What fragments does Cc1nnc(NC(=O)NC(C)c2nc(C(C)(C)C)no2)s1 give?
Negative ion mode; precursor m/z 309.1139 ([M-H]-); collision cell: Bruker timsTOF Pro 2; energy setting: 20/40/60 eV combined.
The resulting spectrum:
strong [>30%] at m/z 114.013 [C3H4N3S-]; 309.115 [C12H17N6O2S-].
medium [5-30%] at m/z 140.083; 111.020; 72.988.
weak [<5%] at m/z 85.041 [C3H5N2O-]; 183.035 [C6H7N4OS-].
Collision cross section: 184.0
